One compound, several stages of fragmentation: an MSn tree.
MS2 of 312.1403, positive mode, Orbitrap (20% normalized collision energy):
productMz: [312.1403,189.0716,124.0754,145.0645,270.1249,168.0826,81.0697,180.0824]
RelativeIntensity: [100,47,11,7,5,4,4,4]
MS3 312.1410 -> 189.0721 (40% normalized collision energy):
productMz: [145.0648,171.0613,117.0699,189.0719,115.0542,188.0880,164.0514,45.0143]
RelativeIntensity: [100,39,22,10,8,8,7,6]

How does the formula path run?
C17H19BNO4+ -(C7H9NO)-> C10H10BO3+
Question: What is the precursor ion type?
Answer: [M+H-H2O]+
Question: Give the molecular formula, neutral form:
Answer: C17H20BNO5
Question: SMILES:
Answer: O=C(NC(Cc1coc2ccccc12)B(O)O)C1CC2CCC1O2
